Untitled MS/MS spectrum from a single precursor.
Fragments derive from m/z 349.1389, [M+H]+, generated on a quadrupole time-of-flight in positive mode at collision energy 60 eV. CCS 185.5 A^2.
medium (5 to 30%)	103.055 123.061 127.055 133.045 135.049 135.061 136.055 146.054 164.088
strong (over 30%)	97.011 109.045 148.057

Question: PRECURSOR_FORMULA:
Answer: C18H22FN2O2S+
Question: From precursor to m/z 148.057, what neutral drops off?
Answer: C9H15NO2S
Question: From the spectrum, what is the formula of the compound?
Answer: C18H21FN2O2S
Question: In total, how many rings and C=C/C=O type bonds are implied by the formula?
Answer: 9
Question: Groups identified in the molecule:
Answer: amide, tertiary amine, benzene ring, morpholine, thiophene, aryl fluoride
Question: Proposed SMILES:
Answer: CN(Cc1ccsc1)C(=O)CN1CCOC(c2ccc(F)cc2)C1
